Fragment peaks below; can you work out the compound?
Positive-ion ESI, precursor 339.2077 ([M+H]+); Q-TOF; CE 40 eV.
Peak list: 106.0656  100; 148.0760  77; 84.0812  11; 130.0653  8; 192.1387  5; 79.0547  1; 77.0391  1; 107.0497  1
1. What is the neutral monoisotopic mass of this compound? 338.1994
2. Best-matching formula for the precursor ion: C21H27N2O2+
3. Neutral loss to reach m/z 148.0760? C12H17NO
4. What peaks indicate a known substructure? 84.0812 = tetrahydropyridinium (piperidine type)
5. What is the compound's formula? C21H26N2O2
6. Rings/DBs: 10
7. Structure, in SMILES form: CC(=O)Nc1ccccc1CN1CCC(Oc2ccc(C)cc2)CC1
